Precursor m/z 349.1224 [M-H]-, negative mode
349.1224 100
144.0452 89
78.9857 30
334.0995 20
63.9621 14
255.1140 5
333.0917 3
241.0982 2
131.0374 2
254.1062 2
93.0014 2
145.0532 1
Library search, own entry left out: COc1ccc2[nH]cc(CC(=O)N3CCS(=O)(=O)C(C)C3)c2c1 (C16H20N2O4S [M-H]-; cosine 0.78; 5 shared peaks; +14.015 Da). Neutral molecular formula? C17H22N2O4S. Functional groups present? amide; sulfone; methoxy; benzene ring; indole; pyrrolidine. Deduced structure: C1CN(C(=O)Cc2c[nH]c3ccc(OC)cc23)CC1CS(C)(=O)=O. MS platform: Orbitrap ID-X. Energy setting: NCE 20/45/60 merged.
